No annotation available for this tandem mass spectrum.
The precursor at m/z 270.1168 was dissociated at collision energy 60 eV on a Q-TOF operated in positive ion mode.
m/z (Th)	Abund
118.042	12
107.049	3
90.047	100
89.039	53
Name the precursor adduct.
[M+H]+
What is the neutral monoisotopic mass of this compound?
269.1086
Which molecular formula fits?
C13H19NO3S
Anyone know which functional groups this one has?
amide, sulfone, benzene ring
Translate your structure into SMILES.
CCN(CC)C(=O)c1ccc(CS(C)(=O)=O)cc1
